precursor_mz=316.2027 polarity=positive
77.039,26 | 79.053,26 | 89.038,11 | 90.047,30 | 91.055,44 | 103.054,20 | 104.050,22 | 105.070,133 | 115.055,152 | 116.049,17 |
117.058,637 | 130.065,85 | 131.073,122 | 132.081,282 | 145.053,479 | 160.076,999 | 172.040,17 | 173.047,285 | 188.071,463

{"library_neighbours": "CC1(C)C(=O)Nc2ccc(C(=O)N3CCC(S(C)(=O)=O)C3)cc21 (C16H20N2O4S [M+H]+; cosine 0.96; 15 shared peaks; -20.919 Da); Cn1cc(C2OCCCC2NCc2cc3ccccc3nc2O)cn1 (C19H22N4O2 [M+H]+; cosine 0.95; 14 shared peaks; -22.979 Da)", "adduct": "[M+H]+", "formula": "C18H25N3O2", "fragments": "188.071 C11H10NO2+; 173.047 C10H7NO2+; 160.076 C10H10NO+; 145.053 C9H7NO+; 132.081 C9H10N+; 131.073 C9H9N+; 117.058 C8H7N+; 115.055 C9H7+", "diagnostic_ions": "77.039 = phenyl", "rdbe": "8", "groups": "amide; lactam; tertiary amine; benzene ring; piperidine", "smiles": "CN(C)C1CCN(C(=O)c2ccc3c(c2)C(C)(C)C(=O)N3)CC1", "instrument": "Bruker timsTOF Pro 2", "collision_energy": "60 eV", "ccs": "182.3"}
